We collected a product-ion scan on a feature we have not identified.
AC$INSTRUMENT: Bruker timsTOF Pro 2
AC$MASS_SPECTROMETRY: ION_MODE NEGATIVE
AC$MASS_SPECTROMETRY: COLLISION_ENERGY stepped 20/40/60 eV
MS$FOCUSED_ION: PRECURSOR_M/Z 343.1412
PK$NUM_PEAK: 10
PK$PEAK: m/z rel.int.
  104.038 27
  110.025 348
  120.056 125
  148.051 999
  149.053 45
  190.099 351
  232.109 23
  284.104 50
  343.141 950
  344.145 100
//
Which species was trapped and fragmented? [M-H]-. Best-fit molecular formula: C17H20N4O4. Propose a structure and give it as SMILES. CC(C)n1nc(-c2ccco2)cc1NC(=O)CC1CC(=O)NC(=O)C1.
